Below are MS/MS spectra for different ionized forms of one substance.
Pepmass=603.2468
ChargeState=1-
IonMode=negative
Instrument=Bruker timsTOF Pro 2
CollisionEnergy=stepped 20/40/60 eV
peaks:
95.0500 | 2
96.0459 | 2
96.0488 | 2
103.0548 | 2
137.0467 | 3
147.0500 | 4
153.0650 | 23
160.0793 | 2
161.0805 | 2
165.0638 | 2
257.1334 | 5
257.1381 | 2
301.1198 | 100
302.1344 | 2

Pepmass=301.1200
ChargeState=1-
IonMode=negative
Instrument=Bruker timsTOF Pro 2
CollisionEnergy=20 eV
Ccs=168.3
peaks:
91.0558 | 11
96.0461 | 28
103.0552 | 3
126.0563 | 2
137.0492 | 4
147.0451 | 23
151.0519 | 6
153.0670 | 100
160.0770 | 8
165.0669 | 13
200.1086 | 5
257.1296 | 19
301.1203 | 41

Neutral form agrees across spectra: 302.1270 from 603.2468 as [2M-H]-; 302.1273 from 301.1200 as [M-H]-.
{"formula": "C16H18N2O4", "fragments": "from the [M-H]- precursor, 257.1296 C15H17N2O2-; 165.0669 C8H9N2O2-; 153.0670 C7H9N2O2-; 147.0451 C9H7O2-; 96.0461 C5H6NO-", "smiles": "c1ccccc1CC(C(=O)O)N(C)C(=O)c1c(C)noc1C"}
